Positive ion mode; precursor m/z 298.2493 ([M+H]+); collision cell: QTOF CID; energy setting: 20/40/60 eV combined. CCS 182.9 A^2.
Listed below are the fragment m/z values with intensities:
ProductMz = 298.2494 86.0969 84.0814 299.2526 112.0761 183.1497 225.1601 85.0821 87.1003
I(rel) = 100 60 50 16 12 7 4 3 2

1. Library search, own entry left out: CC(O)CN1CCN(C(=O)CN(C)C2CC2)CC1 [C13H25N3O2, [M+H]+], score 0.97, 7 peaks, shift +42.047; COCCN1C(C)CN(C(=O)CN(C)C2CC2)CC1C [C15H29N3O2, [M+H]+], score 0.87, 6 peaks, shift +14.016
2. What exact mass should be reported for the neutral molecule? 297.2416
3. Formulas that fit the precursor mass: C16H31N3O2 (+1.3 ppm), C9H28FN9O (+6.5 ppm), C14H30F3N3 (+9.6 ppm)
4. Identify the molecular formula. C16H31N3O2
5. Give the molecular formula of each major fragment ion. 225.1601 C12H21N2O2+, 183.1497 C10H19N2O+, 112.0761 C6H10NO+, 86.0969 C5H12N+, 84.0814 C5H10N+
6. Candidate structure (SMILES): CN(CC(=O)N1CCN(CC(O)C(C)(C)C)CC1)C1CC1
7. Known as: 2-[cyclopropyl(methyl)amino]-1-[4-(2-hydroxy-3,3-dimethylbutyl)piperazin-1-yl]ethan-1-one
